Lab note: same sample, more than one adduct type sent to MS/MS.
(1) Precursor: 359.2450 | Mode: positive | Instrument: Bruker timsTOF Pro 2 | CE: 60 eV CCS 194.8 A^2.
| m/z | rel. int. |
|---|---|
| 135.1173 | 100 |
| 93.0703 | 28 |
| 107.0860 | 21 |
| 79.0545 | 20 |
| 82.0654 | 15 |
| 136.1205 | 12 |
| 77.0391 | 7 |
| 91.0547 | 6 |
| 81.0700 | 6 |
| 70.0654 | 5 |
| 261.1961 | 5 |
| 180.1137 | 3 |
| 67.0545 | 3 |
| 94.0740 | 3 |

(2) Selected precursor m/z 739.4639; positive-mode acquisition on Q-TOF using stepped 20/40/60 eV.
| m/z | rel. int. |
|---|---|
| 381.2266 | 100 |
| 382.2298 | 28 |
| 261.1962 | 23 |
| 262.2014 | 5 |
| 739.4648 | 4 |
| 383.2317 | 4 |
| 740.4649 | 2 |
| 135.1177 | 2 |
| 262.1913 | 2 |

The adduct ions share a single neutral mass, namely 358.2377 from 359.2450 as [M+H]+, 358.2373 from 739.4639 as [2M+Na]+.
Question: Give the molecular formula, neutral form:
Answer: C20H30N4O2
Question: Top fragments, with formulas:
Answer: from the [M+H]+ precursor, 135.1173 C10H15+, 107.0860 C8H11+, 93.0703 C7H9+, 82.0654 C5H8N+, 79.0545 C6H7+
Question: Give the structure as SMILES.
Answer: CCc1nc(C2CCCN2CC(=O)NC2C3CC4CC(C3)CC2C4)no1
Question: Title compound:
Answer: N-(adamantan-2-yl)-2-[2-(5-ethyl-1,2,4-oxadiazol-3-yl)pyrrolidin-1-yl]acetamide
